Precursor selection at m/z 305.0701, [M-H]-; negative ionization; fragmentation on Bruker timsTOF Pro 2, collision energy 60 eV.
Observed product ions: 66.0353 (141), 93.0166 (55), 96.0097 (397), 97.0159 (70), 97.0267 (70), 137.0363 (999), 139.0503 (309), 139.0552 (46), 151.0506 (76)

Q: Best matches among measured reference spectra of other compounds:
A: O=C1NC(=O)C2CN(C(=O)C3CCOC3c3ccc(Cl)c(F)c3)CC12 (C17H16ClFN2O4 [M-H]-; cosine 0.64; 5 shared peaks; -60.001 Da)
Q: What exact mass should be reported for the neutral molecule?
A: 306.0771
Q: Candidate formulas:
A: C15H15ClN2O3 (+0.8 ppm), C10H18ClF3N2OS (-2.2 ppm), C7H20FN4O2PS2 (+8.0 ppm); 66 CHNOPSFCl formulas within 10 ppm
Q: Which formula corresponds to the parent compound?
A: C15H15ClN2O3
Q: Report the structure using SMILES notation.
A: O=C1NC(=O)C2CN(Cc3cc(Cl)cc4c3OCC4)CC12
